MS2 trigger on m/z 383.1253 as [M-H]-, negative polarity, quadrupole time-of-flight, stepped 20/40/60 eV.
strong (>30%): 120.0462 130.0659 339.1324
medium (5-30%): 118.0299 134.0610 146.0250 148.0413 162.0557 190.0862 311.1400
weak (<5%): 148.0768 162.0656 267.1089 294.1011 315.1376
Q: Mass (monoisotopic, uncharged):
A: 384.1321
Q: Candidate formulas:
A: C12H22ClFN6O5 (+0.4 ppm), C20H20N2O6 (+1.1 ppm), C15H26FO8P (-6.1 ppm), C15H18F2N6O4 (-8.3 ppm); 131 CHNOPSFCl formulas within 10 ppm
Q: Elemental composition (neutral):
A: C20H20N2O6
Q: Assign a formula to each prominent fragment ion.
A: 311.1400 C18H19N2O3-; 162.0557 C9H8NO2-; 148.0413 C8H6NO2-; 146.0250 C8H4NO2-; 134.0610 C8H8NO-; 130.0659 C9H8N-; 120.0462 C7H6NO-; 118.0299 C7H4NO-
Q: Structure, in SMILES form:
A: O=C(CN1C(=O)C(C)Oc2ccccc21)NCc1ccc(OC)c(C(=O)O)c1
